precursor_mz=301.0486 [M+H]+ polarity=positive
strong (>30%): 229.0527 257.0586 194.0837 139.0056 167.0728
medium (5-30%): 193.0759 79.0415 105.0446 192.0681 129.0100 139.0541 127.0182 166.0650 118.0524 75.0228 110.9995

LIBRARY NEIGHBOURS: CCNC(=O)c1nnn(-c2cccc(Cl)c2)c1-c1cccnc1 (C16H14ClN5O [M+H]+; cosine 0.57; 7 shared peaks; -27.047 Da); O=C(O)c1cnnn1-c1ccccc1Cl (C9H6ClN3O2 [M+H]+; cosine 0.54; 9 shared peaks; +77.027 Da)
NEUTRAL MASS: 300.0414
FORMULA: C14H9ClN4O2
FRAGMENTS: 257.0586 C13H10ClN4+; 110.9995 C6H4Cl+; 79.0415 C5H5N+; 75.0228 C6H3+
SMILES: O=C(O)c1nnn(-c2ccc(Cl)cc2)c1-c1ccncc1
INSTRUMENT: Orbitrap ID-X, MSn scans merged into one pseudo-MS2
COLLISION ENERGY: NCE 15/20/40/60 merged
